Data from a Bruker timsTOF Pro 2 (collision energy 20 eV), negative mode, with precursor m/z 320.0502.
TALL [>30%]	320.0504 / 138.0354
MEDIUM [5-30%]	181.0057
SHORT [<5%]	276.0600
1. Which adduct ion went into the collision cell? [M-H]-
2. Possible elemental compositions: C8H13FN7O2PS (+0.5 ppm), C16H13ClFNO3 (+2.1 ppm), C8H11F4N3O6 (-2.9 ppm), C9H16ClN7S2 (-7.0 ppm), C9H12FN5O5S (+9.8 ppm); 78 CHNOPSFCl formulas within 10 ppm
3. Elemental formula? C16H13ClFNO3
4. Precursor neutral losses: CO2 (carbon dioxide) to 276.0600
5. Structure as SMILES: O=C(O)CC(NC(=O)c1ccc(F)cc1)c1cccc(Cl)c1
